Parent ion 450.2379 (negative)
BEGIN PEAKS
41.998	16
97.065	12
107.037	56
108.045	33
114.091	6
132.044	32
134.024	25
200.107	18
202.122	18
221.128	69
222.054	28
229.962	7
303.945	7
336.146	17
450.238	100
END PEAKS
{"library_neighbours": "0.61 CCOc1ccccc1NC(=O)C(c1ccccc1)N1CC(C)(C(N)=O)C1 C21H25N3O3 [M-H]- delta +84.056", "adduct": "[M-H]-", "neutral_mass": "451.2471", "candidate_formulas": "C20H42N3O2PS2 (-1.0 ppm), C20H34N7O3P (-2.0 ppm), C22H43ClNO2PS (+2.5 ppm), C26H33N3O4 (-4.3 ppm), C17H35FN7O4P (-4.5 ppm); 47 CHNOPSFCl formulas within 5 ppm", "formula": "C26H33N3O4", "diagnostic_ions": "41.998 = cyanate", "smiles": "C1c2ccccc2C(=O)N1C(C(=O)Nc1cccc(OCCN2CCOCC2)c1)C(C)CC", "instrument": "Orbitrap ID-X", "collision_energy": "stepped or merged NCE 20/45/60"}
